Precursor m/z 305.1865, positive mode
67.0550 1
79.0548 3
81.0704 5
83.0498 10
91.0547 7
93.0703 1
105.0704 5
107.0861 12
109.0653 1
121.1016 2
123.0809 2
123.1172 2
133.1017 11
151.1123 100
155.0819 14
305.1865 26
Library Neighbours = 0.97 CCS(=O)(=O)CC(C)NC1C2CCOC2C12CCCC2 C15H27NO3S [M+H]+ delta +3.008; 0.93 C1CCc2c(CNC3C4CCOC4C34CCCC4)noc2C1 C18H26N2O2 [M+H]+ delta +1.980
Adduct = [M+H]+
Neutral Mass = 304.1787
Candidate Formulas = C10H24N8OS (-0.5 ppm), C17H24N2O3 (+1.7 ppm), C12H24F4N2O2 (+6.0 ppm); 15 CHNOPSFCl formulas within 10 ppm
Formula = C17H24N2O3
Fragments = 155.0819 C7H11N2O2+; 151.1123 C10H15O+; 107.0861 C8H11+
Rdbe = 7
Smiles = C1CCC2(C1)C(NCc1noc3c1COCC3)C1CCOC12
Instrument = Bruker timsTOF Pro 2
Collision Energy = 20 eV
Ccs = 178.0
